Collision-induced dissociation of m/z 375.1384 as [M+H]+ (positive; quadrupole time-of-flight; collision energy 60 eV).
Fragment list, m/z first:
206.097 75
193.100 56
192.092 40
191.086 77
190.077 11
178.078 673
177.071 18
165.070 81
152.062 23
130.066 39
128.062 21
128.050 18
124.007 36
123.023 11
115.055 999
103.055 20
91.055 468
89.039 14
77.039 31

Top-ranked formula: C19H22N2O4S
What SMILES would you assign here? c1ccccc1C1Cc2ccccc2CN1S(=O)(=O)N(C)CCC(=O)O
